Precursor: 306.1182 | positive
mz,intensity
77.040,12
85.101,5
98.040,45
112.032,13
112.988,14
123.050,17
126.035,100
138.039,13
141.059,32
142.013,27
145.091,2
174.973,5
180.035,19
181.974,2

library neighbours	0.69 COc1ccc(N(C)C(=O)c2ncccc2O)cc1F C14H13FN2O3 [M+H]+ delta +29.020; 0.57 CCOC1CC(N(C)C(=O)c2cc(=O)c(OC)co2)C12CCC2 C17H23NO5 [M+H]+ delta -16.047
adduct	[M+H]+
neutral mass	305.1097
formula	C13H20FNO4S
rdbe	4
name	N-(4-fluoro-2-methoxyphenyl)-2-methoxy-3-methylbutane-1-sulfonamide
smiles	COc1cc(F)ccc1NS(=O)(=O)CC(OC)C(C)C
instrument	Bruker timsTOF Pro 2
collision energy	60 eV
ccs	163.8
